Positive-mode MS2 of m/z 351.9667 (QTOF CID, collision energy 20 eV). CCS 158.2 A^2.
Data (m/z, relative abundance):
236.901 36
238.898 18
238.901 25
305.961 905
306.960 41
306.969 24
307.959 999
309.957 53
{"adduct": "[M+H]+", "formula": "C11H11BrFNO4S", "smiles": "O=C(O)C1CCCN1S(=O)(=O)c1cccc(Br)c1F"}
